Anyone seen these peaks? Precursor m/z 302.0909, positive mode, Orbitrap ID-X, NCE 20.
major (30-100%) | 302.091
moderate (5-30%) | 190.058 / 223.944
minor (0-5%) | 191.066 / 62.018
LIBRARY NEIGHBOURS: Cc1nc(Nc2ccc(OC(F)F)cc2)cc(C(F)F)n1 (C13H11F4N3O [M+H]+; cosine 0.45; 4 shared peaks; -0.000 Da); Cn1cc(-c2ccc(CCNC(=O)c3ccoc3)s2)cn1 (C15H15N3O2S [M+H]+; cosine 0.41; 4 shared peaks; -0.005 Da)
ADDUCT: [M+H]+
CANDIDATE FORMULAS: C13H11F4N3O (-0.7 ppm), C12H22Cl2FNS (+0.7 ppm), C8H17FN3O6P (-0.9 ppm), C8H17F2N5OS2 (-2.1 ppm), C10H12F5N3O2 (-4.5 ppm); 24 CHNOPSFCl formulas within 5 ppm
FORMULA: C13H11F4N3O
GROUPS: benzene ring; pyrimidine; trifluoromethyl; aryl fluoride
SMILES: Fc1ccc(OCCNc2cc(C(F)(F)F)ncn2)cc1
NAME: N-[2-(4-fluorophenoxy)ethyl]-6-(trifluoromethyl)pyrimidin-4-amine
